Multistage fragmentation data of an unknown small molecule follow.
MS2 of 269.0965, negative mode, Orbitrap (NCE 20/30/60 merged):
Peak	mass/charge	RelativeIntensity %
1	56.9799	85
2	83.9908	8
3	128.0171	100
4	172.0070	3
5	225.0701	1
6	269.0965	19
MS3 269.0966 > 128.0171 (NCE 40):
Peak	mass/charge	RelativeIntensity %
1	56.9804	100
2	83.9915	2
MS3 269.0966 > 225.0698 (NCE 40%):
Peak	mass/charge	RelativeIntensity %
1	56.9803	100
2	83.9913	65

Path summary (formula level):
C12H17N2O3S- -(C7H11NO2)-> C5H6NOS-
C12H17N2O3S- -(C2H4O)-> C10H13N2O2S-
Adduct	[M-H]-
Formula	C12H18N2O3S
Smiles	CC(O)c1ncc(C(=O)NC2(C)CCOCC2)s1
